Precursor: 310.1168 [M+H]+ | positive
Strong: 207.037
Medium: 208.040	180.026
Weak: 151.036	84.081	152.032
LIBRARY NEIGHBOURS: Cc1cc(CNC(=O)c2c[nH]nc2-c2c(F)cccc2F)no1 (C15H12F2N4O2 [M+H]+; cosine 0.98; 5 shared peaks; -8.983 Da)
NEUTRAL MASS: 309.1089
CANDIDATE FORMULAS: C12H15F4N3O2 (-1.7 ppm), C15H14F3N3O (+2.0 ppm), C13H19N5S2 (+4.3 ppm), C17H15N3O3 (-5.9 ppm); 41 CHNOPSFCl formulas within 10 ppm
FORMULA: C15H14F3N3O
SMILES: O=C(c1c[nH]nc1-c1c(F)cccc1F)N1CCCC1CF
INSTRUMENT: Bruker timsTOF Pro 2
COLLISION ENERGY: 40 eV
CCS: 162.6
